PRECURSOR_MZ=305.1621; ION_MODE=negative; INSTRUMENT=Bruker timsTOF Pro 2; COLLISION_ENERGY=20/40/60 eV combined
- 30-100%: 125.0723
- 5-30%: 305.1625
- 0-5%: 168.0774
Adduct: [M-H]-
Which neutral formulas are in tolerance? C15H22N4O3 (+0.6 ppm), C13H27N2O4P (-4.8 ppm), C10H22F4N4O2 (+4.9 ppm), C13H19FN8 (-7.5 ppm), C13H21F3N4O (+8.6 ppm); 16 CHNOPSFCl formulas within 10 ppm
MolecularFormula: C15H22N4O3
Assigned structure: CCC(NC(=O)N1CC(=O)N(C2CC2)C1)c1c(C)noc1C
